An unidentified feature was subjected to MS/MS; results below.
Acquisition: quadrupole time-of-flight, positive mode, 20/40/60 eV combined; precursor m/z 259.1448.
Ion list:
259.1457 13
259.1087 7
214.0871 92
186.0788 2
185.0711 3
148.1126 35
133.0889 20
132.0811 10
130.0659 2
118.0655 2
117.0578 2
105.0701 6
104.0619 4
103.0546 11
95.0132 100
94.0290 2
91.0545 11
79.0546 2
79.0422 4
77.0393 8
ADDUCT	[M+H-H2O]+
NEUTRAL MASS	276.1474
PRECURSOR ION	C15H19N2O2+
FRAGMENTS	214.0871 C13H12NO2+; 148.1126 C10H14N+; 95.0132 C5H3O2+
DIAGNOSTIC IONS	91.0545 = benzyl/tropylium; 77.0393 = phenyl
FORMULA	C15H20N2O3
RDBE	7
GROUPS	amide, tertiary amine, benzene ring, morpholine
NAME	(2R,3S)-4-[(2,3-dihydro-1-benzofuran-5-yl)methyl]-2-methylmorpholine-3-carboxamide
SMILES	CC1OCCN(Cc2ccc3c(c2)CCO3)C1C(N)=O
